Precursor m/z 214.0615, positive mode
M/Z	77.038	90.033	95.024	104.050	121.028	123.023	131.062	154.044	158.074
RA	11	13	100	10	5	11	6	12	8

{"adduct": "[M+H-CH3OH]+", "candidate_formulas": "C12H11N3O3 (+1.6 ppm), C7H14F3N3OS (-2.2 ppm), C10H16NO4P (-5.1 ppm), C7H17FNO5P (-9.8 ppm); 19 CHNOPSFCl formulas within 10 ppm", "formula": "C12H11N3O3", "diagnostic_ions": "77.038 = phenyl", "smiles": "COC(=O)c1cccc(NC(=O)c2cc[nH]n2)c1", "instrument": "Bruker timsTOF Pro 2", "collision_energy": "40 eV", "ccs": "143.3"}
